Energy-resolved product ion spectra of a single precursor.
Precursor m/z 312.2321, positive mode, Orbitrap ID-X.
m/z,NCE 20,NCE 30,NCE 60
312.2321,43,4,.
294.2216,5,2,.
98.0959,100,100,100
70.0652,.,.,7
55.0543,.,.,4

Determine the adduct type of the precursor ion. [M+H]+. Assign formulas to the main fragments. 98.0959 C6H12N+. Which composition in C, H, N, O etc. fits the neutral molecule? C21H29NO. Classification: Organonitrogen compounds / Amines. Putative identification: biperiden. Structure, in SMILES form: c1ccc(C(O)(CCN2CCCCC2)C2CC3C=CC2C3)cc1.
